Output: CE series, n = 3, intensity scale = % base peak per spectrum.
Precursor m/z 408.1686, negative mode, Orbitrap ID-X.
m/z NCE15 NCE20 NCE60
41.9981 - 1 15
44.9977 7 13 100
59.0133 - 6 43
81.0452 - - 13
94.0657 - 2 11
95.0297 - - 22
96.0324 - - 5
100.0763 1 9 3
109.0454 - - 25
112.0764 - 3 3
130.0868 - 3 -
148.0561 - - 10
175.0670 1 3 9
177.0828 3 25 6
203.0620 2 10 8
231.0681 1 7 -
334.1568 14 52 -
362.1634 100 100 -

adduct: [M+HCOO]-
formula: C17H22FN5O3
smiles: Cc1c(NC(=O)N2CC(C)OC(CO)C2)nnn1Cc1cccc(F)c1
